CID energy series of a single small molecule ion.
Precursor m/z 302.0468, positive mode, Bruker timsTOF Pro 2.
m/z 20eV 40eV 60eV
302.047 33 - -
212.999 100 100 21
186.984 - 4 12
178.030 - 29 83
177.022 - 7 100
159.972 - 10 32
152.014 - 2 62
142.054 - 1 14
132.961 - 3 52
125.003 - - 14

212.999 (C9H7Cl2N2+) dominates at low energy and 177.022 (C9H6ClN2+) at high energy.
How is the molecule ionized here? [M+H]+. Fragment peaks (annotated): 212.999 C9H7Cl2N2+; 186.984 C7H5Cl2N2+; 177.022 C9H6ClN2+. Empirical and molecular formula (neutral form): C12H13Cl2N3O2. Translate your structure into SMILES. COCC(=O)NC(C)c1nc2cc(Cl)c(Cl)cc2[nH]1. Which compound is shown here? N-[1-(5,6-dichloro-1H-1,3-benzodiazol-2-yl)ethyl]-2-methoxyacetamide.
